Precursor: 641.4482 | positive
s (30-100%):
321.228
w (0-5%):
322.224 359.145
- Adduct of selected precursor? [2M+H]+
- What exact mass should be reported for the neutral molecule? 320.2212
- From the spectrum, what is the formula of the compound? C17H28N4O2
- Assign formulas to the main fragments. 321.228 C17H29N4O2+
- Instrument: Bruker timsTOF Pro 2
- Energy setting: 20 eV
- CCS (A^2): 258.6
